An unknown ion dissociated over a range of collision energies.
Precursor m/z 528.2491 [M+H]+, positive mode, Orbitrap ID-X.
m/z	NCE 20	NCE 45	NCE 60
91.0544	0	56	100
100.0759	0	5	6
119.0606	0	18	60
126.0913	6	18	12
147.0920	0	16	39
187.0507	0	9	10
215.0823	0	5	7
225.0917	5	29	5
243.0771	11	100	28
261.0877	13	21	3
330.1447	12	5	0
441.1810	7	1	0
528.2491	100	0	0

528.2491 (C31H34N3O5+) rules the low-energy spectrum, and 91.0544 (C7H7+) rules the high-energy one.
Fragments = 330.1447 C17H20N3O4+, 243.0771 C13H11N2O3+, 225.0917 C15H13O2+, 147.0920 C9H11N2+, 126.0913 C7H12NO+, 119.0606 C7H7N2+, 91.0544 C7H7+
Formula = C31H33N3O5
Smiles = Cc1cc(C(O)=C2C(=O)C(=O)N(CCCN3CCOCC3)C2c2ccncc2)ccc1OCc1ccccc1
